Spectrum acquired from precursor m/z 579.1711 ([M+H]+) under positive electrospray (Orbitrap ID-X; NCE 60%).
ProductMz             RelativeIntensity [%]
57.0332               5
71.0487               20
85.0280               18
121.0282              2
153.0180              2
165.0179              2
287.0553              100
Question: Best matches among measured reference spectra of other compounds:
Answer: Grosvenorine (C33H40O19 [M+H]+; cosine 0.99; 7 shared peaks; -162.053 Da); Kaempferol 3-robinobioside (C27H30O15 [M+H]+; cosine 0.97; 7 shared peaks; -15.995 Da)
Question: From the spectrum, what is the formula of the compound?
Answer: C27H30O14
Question: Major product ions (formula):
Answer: 287.0553 C15H11O6+; 85.0280 C4H5O2+; 71.0487 C4H7O+
Question: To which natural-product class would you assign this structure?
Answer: Shikimates and Phenylpropanoids > Flavonoids > Flavonols
Question: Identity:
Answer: Kaempferitrin
Question: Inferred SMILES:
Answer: CC1OC(Oc2cc(O)c3c(=O)c(OC4OC(C)C(O)C(O)C4O)c(-c4ccc(O)cc4)oc3c2)C(O)C(O)C1O
